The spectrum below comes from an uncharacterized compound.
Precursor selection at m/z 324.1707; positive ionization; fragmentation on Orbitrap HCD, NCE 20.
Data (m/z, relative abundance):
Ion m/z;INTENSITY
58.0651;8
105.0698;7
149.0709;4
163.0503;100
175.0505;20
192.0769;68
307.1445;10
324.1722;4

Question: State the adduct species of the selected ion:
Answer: [M+H]+
Question: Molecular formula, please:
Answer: C19H21N3O2
Question: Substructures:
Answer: amide; urea; benzene ring
Question: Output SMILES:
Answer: c1ccccc1C1N(C(=O)Nc2cccc(C(N)=O)c2)CC1(C)C
